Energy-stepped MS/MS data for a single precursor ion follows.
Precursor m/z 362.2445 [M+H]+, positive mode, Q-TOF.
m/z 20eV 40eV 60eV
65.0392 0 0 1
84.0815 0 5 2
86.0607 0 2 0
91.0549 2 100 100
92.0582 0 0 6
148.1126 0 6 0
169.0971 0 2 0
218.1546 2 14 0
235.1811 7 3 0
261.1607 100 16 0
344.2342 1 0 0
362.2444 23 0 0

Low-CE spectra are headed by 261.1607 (C15H21N2O2+); high-CE spectra are headed by 91.0549 (C7H7+).
1. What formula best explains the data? C20H31N3O3
2. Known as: 1-[1-(4-benzylmorpholin-2-yl)propyl]-3-[(1-hydroxycyclobutyl)methyl]urea
3. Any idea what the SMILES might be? CCC(NC(=O)NCC1(O)CCC1)C1CN(Cc2ccccc2)CCO1
